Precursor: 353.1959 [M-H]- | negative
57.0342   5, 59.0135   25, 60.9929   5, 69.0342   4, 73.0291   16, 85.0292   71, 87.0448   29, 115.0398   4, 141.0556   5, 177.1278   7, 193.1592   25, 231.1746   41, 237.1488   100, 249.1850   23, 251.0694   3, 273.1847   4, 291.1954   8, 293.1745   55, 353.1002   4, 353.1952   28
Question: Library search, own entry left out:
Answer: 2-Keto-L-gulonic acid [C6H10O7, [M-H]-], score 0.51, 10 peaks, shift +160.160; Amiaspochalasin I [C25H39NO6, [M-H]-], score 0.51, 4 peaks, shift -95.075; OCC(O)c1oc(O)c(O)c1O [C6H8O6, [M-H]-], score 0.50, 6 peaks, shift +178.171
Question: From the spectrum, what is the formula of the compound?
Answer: C19H30O6
Question: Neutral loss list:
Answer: C2H4O2 (acetic acid) to 293.1745
Question: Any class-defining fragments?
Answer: 59.0135 = acetate or sugar cross-ring ion
Question: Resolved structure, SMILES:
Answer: CC(=O)OC1C(O)C(C)(O)C(C=CC(=O)O)C2(C)CCCC(C)(C)C12
Question: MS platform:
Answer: Orbitrap ID-X
Question: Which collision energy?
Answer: merged NCE 20/30/60
